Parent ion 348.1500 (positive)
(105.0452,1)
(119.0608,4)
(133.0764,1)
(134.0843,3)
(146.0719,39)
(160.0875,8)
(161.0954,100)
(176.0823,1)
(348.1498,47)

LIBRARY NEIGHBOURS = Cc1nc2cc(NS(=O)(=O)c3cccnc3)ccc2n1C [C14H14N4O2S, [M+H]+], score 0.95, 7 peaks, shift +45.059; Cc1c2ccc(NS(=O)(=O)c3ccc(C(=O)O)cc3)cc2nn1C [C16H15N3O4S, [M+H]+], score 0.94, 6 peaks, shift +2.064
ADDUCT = [M+H]+
NEUTRAL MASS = 347.1416
FORMULA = C16H21N5O2S
FRAGMENTS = 160.0875 C9H10N3+; 146.0719 C8H8N3+
SMILES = Cc1nc2cc(NS(=O)(=O)c3cn(CC(C)C)cn3)ccc2n1C
NAME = N-(1,2-dimethyl-1H-1,3-benzodiazol-5-yl)-1-(2-methylpropyl)-1H-imidazole-4-sulfonamide
INSTRUMENT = Bruker timsTOF Pro 2
COLLISION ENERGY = 20/40/60 eV combined
CCS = 192.1
